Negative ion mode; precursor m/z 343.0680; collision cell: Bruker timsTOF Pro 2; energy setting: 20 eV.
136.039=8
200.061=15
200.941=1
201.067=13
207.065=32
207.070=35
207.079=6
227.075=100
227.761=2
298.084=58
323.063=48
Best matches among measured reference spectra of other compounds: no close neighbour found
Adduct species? [M-H]-
Which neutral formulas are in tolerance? C13H14F2N4O3S (-0.6 ppm), C12H13FN4O7 (-4.5 ppm), C11H22ClN2O4PS (+7.7 ppm), C13H14F6N2S (-8.5 ppm); 112 CHNOPSFCl formulas within 10 ppm
Top-ranked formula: C13H14F2N4O3S
What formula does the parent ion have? C13H13F2N4O3S-
Which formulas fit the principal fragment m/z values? 323.063 C13H12FN4O3S-
Chemical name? 5-[(2S,4R)-1-(2,3-difluorobenzenesulfonyl)-4-methoxypyrrolidin-2-yl]-1H-1,2,4-triazole
Elucidated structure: COC1CC(c2ncn[nH]2)N(S(=O)(=O)c2cccc(F)c2F)C1
